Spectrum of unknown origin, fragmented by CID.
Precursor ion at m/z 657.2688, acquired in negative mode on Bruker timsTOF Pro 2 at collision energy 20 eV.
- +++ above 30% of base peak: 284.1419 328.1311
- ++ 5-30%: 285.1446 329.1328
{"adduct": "[2M-H]-", "fragments": "328.1311 C17H18N3O4-, 284.1419 C16H18N3O2-", "formula": "C17H19N3O4", "rdbe": "10", "smiles": "CCCc1cc(C(=O)NC(C(=O)O)c2ccc3c(c2)CCO3)[nH]n1", "name": "2-(2,3-dihydro-1-benzofuran-5-yl)-2-[(3-propyl-1H-pyrazol-5-yl)formamido]acetic acid"}
